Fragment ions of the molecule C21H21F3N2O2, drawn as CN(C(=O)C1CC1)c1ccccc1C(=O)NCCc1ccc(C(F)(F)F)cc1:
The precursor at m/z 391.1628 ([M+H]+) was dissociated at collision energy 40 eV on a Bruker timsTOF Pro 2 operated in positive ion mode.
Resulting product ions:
  202.0873 Th, 1.000 [C12H12NO2+]
  174.0921 Th, 0.277
  173.0581 Th, 0.024 [C9H8F3+]
  160.0764 Th, 0.064
  146.0970 Th, 0.235
  146.0607 Th, 0.021
  134.0607 Th, 0.384
  69.0338 Th, 0.099 [C4H5O+]
CCS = 183.6
